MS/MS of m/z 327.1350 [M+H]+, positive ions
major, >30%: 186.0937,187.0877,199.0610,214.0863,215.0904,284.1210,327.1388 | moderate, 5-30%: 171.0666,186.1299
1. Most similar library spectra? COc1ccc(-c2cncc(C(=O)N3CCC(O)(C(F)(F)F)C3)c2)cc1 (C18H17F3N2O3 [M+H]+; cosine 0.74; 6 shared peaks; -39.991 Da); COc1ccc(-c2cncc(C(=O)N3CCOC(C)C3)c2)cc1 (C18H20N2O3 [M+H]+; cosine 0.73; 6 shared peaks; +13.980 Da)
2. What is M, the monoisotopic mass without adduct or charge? 326.1267
3. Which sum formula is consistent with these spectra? C18H18N2O4
4. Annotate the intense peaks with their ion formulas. 284.1210 C16H16N2O3+, 187.0877 C11H11N2O+, 186.0937 C12H12NO+
5. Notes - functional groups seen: carboxylic acid, amide, methoxy, benzene ring, pyridine, pyrrolidine
6. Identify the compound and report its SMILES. COc1ccc(-c2cncc(C(=O)N3CCC(C(=O)O)C3)c2)cc1
7. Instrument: Bruker timsTOF Pro 2
8. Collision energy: 40 eV
